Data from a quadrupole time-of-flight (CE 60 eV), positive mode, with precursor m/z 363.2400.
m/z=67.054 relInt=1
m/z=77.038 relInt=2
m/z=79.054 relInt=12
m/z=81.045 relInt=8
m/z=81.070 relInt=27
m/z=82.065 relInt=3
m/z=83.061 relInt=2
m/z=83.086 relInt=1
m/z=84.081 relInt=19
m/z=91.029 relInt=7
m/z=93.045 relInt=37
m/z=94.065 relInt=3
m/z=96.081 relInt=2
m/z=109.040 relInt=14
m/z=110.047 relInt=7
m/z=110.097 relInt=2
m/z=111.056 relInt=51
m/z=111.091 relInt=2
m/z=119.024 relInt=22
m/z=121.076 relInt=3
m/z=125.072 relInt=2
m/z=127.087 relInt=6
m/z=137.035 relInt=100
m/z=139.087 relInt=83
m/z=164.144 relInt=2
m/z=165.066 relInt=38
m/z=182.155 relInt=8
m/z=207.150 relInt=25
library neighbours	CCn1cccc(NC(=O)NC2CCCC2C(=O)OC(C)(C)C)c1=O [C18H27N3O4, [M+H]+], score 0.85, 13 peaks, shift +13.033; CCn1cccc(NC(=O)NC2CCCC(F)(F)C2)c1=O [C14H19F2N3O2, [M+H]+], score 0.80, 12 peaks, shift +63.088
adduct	[M+H]+
neutral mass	362.2318
formula	C19H30N4O3
fragments	207.150 C12H19N2O+, 165.066 C8H9N2O2+, 139.087 C7H11N2O+, 137.035 C6H5N2O2+, 119.024 C6H3N2O+, 111.056 C5H7N2O+, 93.045 C5H5N2+, 81.070 C6H9+
diagnostic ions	84.081 = tetrahydropyridinium (piperidine type)
groups	alcohol, tertiary amine, urea, pyridine, piperidine
smiles	CCn1cccc(NC(=O)NC2CCN(C3CCCCC3O)CC2)c1=O
